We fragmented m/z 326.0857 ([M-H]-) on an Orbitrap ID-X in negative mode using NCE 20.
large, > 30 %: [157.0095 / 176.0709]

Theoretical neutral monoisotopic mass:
327.0929
Formulas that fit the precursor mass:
C18H17NO3S (+0.2 ppm), C10H16ClF6N3 (-2.2 ppm), C13H12F3N5O2 (-4.1 ppm), C13H17F4NO2S (+4.2 ppm), C9H18ClN5O6 (-4.8 ppm); 33 CHNOPSFCl formulas within 5 ppm
Best-fit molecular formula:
C18H17NO3S
How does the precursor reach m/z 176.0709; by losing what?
C8H6OS
